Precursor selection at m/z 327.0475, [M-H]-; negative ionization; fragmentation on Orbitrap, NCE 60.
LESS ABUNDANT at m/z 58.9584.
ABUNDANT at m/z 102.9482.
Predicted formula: C16H13ClN4S.
